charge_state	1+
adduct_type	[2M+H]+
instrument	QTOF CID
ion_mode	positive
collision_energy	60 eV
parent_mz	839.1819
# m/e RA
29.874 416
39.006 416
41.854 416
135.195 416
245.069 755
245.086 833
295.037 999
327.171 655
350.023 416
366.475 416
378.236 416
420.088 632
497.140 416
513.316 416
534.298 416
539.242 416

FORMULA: C15H16F3N5O4S
FRAGMENTS: 39.006 F2H+
SMILES: CCn1nncc1S(=O)(=O)NC1CCN(c2cccc(OC(F)(F)F)c2)C1=O
NAME: 1-ethyl-N-{2-oxo-1-[3-(trifluoromethoxy)phenyl]pyrrolidin-3-yl}-1H-1,2,3-triazole-5-sulfonamide
